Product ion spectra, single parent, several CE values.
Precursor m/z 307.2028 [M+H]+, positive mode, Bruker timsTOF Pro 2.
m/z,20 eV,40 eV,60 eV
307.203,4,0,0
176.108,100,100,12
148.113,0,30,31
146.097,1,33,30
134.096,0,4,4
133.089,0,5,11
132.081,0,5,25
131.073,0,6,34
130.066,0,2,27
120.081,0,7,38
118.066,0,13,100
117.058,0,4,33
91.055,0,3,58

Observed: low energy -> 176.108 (C11H14NO+) base peak; high energy -> 118.066 (C8H8N+) base peak.
Molecular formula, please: C17H26N2O3. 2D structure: OC1(CNCc2ccccc2N2CCOCC2)CCOCC1.
